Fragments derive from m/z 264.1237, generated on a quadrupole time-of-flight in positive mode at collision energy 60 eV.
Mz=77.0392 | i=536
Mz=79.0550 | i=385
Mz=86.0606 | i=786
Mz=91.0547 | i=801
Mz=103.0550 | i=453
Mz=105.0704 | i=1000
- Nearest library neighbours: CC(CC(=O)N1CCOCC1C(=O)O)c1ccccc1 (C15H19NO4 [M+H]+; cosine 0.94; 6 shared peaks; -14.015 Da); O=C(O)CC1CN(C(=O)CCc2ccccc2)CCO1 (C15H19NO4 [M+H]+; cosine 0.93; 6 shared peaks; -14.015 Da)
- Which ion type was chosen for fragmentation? [M+H]+
- Formula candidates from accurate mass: C11H18FNO5 (-1.8 ppm), C14H17NO4 (+2.5 ppm), C8H18N5O3P (+6.5 ppm); 15 CHNOPSFCl formulas within 10 ppm
- What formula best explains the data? C14H17NO4
- What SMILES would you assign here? O=C(O)C1COCCN1C(=O)CCc1ccccc1
